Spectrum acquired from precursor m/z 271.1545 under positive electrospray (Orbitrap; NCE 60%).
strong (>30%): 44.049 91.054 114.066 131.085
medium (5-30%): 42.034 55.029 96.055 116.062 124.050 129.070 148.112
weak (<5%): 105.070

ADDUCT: [M+H]+
FORMULA: C15H18N4O
SMILES: Cc1nc(CC(=O)N2Cc3ccccc3CC2C)n[nH]1
